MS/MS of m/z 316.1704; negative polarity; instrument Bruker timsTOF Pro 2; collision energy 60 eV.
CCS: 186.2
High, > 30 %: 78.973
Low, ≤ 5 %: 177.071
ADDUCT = [M-H]-
FORMULA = C14H27N3O3S
SMILES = CC1CCC(CNC(=O)N2CCC(CS(N)(=O)=O)CC2)C1
